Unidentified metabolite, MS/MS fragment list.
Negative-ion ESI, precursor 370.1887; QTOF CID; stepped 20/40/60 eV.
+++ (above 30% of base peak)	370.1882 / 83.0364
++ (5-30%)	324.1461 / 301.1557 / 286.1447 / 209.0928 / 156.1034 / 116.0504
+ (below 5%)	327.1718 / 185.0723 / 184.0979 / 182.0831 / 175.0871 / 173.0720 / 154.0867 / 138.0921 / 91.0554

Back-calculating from [M-H]-, 370.1887 + 1.0073 yields a neutral mass of 371.1960 Da.
Candidate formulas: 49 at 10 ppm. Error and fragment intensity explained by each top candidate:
C19H25N5O3 +0.6 ppm, 100%
C16H26FN5O4 -2.4 ppm, 99%
C14H26ClN9O +2.9 ppm, 99%
C13H26N9O2P +3.4 ppm, 100%
C17H24F3N5O +7.2 ppm, 98%
Tied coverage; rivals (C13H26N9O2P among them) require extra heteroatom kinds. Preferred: C19H25N5O3, +0.6 ppm, RDBE 10.
Consistent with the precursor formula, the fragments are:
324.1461 C17H18N5O2-, loss of C2H6O
286.1447 C17H20NO3-, loss of C2H4N4
156.1034 C8H14NO2-, loss of C11H10N4O
138.0921 C8H12NO-, loss of C11H12N4O2
116.0504 C8H6N-, loss of C11H18N4O3
83.0364 C2H3N4-, loss of C17H21NO3
Fragment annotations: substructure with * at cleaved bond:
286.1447 *C(Cc1ccccc1)C(=O)N1CCCC(CCC(=O)O)C1
156.1034 *N1CCCC(CCC(=O)O)C1
83.0364 *n1nnnc1C
The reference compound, Cc1nnnn1C(Cc1ccccc1)C(=O)N1CCCC(CCC(=O)O)C1, has the formula C19H25N5O3.
